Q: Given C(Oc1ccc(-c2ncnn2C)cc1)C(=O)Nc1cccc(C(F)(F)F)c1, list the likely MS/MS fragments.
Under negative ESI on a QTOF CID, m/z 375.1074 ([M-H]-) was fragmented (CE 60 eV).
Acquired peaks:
# m/e	Rel. Int.
118.030	12
130.030	3
131.038	21
159.044	100
161.022	6
174.067	44
302.078	8
CCS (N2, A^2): 199.4
